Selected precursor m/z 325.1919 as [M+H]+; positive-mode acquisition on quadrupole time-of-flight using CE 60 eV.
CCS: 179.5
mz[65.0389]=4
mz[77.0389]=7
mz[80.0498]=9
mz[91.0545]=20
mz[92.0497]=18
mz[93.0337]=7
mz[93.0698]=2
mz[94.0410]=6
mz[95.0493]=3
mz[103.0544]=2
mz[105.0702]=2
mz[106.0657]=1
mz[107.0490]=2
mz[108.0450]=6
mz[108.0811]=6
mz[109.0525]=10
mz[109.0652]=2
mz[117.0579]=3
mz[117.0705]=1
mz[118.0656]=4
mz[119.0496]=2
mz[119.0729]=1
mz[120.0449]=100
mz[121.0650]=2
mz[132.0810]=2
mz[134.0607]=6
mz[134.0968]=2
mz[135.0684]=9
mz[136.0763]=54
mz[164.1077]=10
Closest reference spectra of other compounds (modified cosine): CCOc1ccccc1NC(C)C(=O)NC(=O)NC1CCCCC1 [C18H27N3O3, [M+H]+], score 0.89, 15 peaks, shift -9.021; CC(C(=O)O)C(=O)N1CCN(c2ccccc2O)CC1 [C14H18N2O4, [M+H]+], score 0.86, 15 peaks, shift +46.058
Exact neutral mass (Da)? 324.1838
Composition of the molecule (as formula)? C20H24N2O2
Which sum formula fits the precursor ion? C20H25N2O2+
Annotated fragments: 164.1077 C10H14NO+, 136.0763 C8H10NO+, 135.0684 C8H9NO+, 120.0449 C7H6NO+, 109.0525 C6H7NO+, 92.0497 C6H6N+, 91.0545 C7H7+, 80.0498 C5H6N+
Functional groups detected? amide; aniline nitrogen; benzene ring
Structure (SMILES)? CCOc1ccccc1NC(C)C(=O)N1CCc2ccccc2C1
